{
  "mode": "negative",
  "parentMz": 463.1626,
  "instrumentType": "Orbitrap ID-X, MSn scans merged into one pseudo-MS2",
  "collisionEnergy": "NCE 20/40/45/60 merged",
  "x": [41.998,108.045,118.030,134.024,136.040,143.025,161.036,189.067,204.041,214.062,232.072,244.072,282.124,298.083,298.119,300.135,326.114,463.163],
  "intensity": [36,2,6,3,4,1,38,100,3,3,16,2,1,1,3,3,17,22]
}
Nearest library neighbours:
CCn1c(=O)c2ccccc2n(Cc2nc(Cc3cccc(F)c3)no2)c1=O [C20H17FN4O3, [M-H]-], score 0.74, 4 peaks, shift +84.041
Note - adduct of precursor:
[M-H]-
What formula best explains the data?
C24H24N4O6
Exercise: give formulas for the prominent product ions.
189.067 C10H9N2O2-, 161.036 C8H5N2O2-, 41.998 CNO-
Identify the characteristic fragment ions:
41.998 = cyanate
Give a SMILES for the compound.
CCn1c(=O)[nH]c2cc(C(=O)N3CCC(C(=O)Nc4ccc5c(c4)OCO5)CC3)ccc2c1=O
